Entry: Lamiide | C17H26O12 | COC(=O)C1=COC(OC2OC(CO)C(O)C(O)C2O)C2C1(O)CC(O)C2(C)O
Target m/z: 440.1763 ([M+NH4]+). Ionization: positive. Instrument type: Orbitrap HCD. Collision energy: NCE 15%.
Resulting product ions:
207.0654;11%[C11H11O4+] 225.0760;100%[C11H13O5+] 243.0865;6%[C11H15O6+]
